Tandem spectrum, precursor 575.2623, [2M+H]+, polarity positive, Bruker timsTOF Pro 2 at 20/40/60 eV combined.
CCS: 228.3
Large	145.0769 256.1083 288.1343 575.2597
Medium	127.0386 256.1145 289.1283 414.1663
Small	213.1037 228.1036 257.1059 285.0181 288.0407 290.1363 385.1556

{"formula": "C15H17N3O3", "fragments": "288.1343 C15H18N3O3+, 256.1083 C14H14N3O2+, 145.0769 C9H9N2+, 127.0386 C6H7O3+", "smiles": "COC(=O)C1(C(=O)NCc2cn3cccc(C)c3n2)CC1"}
